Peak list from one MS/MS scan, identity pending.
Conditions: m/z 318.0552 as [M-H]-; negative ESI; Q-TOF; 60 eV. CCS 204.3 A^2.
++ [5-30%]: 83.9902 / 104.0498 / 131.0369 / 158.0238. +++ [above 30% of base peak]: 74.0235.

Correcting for [M-H]-, the parent compound comes out at 318.0552 + 1.0073 = 319.0625 Da.
There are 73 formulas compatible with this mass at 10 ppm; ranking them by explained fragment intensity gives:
C14H13N3O4S -0.6 ppm, 100%
C12H7F2N7O2 -1.4 ppm, 100%
C14H10F5NO2 -2.2 ppm, 100%
Tie-break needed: C14H13N3O4S = C12H7F2N7O2 on fragment coverage. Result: C14H13N3O4S (-0.6 ppm, RDBE 10).
Given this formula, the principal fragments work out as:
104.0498 C7H6N-, loss of C7H6N2O4S
83.9902 C3H2NS-, loss of C11H10N2O4
74.0235 C2H4NO2-, loss of C12H8N2O2S; glycinate
The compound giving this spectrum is 2-{2-[4-(1,3-thiazole-4-amido)phenyl]acetamido}acetic acid, C14H13N3O4S, SMILES O=C(O)CNC(=O)Cc1ccc(NC(=O)c2cscn2)cc1.
